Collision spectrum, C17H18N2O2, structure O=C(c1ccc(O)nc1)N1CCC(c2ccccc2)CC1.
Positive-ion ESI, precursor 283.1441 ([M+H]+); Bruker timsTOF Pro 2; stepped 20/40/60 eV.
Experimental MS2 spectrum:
abundant (>30%):
122.024 [C6H4NO2+]; 283.145 [C17H19N2O2+]
less abundant (5-30%):
91.054 [C7H7+]; 94.029 [C5H4NO+]; 124.040 [C6H6NO2+]; 160.113 [C11H14N+]; 162.128 [C11H16N+]
low abundance (<5%):
66.034 [C4H4N+]; 78.034 [C5H4N+]; 84.081 [C5H10N+]; 106.029 [C6H4NO+]; 115.054 [C9H7+]; 117.070 [C9H9+]
